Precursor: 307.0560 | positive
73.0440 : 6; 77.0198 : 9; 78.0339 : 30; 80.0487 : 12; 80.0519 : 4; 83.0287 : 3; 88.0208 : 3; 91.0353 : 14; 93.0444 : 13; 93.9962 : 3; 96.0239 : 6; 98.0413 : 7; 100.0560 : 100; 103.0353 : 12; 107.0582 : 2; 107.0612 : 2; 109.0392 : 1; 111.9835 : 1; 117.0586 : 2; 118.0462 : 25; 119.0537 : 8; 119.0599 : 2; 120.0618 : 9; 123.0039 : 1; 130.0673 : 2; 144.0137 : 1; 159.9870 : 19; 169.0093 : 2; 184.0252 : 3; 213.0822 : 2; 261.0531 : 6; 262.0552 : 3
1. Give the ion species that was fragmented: [M+H]+
2. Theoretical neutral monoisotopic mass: 306.0486
3. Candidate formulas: C11H12F2N2O4S (+0.5 ppm), C22H7FO (+2.1 ppm), C13H13ClF2O4 (+5.5 ppm), C11H15ClF4OS (+6.2 ppm), C8H14Cl2F2N4O2 (+8.3 ppm); 82 CHNOPSFCl formulas within 10 ppm
4. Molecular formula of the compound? C11H12F2N2O4S
5. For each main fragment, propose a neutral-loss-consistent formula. 120.0618 C5H8F2N+, 118.0462 C5H6F2N+, 103.0353 C5H5F2+, 100.0560 C5H7FN+, 91.0353 C4H5F2+, 80.0487 C5H6N+, 78.0339 C5H4N+, 77.0198 C3H3F2+
6. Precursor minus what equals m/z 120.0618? C6H5NO4S
7. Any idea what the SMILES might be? O=C(O)c1ccc(S(=O)(=O)NCCC2CC2(F)F)cn1
8. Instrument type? Bruker timsTOF Pro 2
9. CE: 40 eV
10. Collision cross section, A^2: 160.4
